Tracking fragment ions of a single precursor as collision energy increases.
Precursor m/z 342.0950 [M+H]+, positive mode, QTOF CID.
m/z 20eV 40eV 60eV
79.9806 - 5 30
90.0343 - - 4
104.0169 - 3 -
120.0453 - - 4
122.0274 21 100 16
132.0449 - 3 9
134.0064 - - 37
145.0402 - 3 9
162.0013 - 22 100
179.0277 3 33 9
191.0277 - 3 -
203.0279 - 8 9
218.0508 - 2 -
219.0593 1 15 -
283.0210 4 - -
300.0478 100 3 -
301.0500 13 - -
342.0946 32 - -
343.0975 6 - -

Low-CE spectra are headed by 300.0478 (C11H14N3O3S2+); high-CE spectra are headed by 162.0013 (C8H4NOS+).
fragments: 300.0478 C11H14N3O3S2+, 219.0593 C11H11N2OS+, 179.0277 C8H7N2OS+, 162.0013 C8H4NOS+, 122.0274 C3H8NO2S+, 79.9806 H2NO2S+
formula: C14H19N3O3S2
smiles: CC(C)n1c(SCCCS(N)(=O)=O)nc2ccccc2c1=O
